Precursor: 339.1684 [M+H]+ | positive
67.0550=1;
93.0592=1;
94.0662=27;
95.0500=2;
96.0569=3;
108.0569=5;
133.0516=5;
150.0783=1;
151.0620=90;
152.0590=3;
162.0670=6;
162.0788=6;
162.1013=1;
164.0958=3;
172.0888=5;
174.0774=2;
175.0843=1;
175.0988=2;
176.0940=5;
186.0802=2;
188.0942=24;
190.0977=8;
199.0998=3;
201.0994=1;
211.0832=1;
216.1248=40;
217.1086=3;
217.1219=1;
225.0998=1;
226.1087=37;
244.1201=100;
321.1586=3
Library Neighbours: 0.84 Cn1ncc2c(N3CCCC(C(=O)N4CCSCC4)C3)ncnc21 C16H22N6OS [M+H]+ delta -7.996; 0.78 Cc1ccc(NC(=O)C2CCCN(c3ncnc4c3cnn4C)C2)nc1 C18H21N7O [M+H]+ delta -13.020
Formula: C16H18N8O
Fragments: 244.1201 C12H14N5O+, 226.1087 C12H12N5+, 216.1248 C11H14N5+, 188.0942 C9H10N5+, 94.0662 C6H8N+
Smiles: Cn1ncc2c(N3CCCC(C(=O)Nc4cnccn4)C3)ncnc21
Instrument: Bruker timsTOF Pro 2
Collision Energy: 40 eV
Ccs: 180.2
